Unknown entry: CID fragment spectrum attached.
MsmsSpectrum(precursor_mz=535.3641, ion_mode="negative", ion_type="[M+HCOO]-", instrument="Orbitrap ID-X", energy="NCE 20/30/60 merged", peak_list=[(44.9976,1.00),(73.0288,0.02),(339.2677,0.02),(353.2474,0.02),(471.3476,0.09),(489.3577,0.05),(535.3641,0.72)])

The [M+HCOO]- assignment implies a neutral mass of 535.3641 - 44.9982 = 490.3659 Da.
Exam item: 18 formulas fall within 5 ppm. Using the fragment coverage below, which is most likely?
C30H50O5 +0.1 ppm, 98%
C23H50N6O3S -1.3 ppm, 100%
C31H46N4O -2.6 ppm, 100%
Parsimony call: C30H50O5 (+0.1 ppm, RDBE 6) beats C31H46N4O, which covers the fragments equally but needs more heteroatom kinds.
Assign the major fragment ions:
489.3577 C30H49O5-, loss of formic acid from the adduct (CH2O2)
471.3476 C30H47O4-, loss of CH4O3
Ontology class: Prenol lipids
Identity: Alisol A, C30H50O5, structure C12(C)CCC(=O)C(C)(C)C1CCC1(C)C2C(O)CC2=C(C(C)CC(O)C(O)C(C)(C)O)CCC21C.
